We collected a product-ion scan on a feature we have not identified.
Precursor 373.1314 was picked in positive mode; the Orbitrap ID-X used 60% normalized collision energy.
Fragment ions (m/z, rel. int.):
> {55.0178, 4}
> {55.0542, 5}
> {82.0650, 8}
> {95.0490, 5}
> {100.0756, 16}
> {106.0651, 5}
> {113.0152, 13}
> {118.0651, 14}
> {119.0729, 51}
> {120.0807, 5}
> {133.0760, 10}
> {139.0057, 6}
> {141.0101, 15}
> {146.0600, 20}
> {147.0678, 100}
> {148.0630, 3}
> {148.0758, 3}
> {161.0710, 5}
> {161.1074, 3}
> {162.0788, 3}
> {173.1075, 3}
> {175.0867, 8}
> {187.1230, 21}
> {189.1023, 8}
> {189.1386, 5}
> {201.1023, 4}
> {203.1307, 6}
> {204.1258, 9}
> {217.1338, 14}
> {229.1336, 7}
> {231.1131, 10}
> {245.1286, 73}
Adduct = [M+H]+
Precursor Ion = C20H22ClN2O3+
Formula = C20H21ClN2O3
Groups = amide; lactam; benzene ring; aryl chloride
Smiles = Cc1ccc(NC(=O)COc2ccc(Cl)cc2)cc1N1CCCCC1=O
